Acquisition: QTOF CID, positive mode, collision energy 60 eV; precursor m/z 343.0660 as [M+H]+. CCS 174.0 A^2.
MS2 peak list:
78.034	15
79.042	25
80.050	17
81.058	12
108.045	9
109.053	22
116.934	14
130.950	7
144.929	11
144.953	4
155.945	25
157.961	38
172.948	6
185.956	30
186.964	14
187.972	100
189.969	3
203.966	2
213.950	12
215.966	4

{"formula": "C14H19BrN2O3", "name": "5-bromo-4-[4-(hydroxymethyl)-4-methylpiperidine-1-carbonyl]-1-methyl-1,2-dihydropyridin-2-one", "smiles": "Cn1cc(Br)c(C(=O)N2CCC(C)(CO)CC2)cc1=O"}
